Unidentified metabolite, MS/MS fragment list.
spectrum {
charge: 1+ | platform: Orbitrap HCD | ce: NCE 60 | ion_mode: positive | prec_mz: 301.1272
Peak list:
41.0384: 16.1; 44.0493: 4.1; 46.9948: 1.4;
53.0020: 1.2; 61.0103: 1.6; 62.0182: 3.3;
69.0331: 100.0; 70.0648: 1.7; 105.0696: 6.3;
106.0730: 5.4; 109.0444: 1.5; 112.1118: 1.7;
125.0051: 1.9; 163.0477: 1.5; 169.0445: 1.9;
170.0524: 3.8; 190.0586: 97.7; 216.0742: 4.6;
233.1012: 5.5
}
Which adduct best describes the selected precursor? [M+H]+. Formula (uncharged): C13H15F3N4O. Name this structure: 2-(4-cyclopropanecarbonylpiperazin-1-yl)-4-(trifluoromethyl)pyrimidine. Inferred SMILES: O=C(C1CC1)N1CCN(c2nccc(C(F)(F)F)n2)CC1.
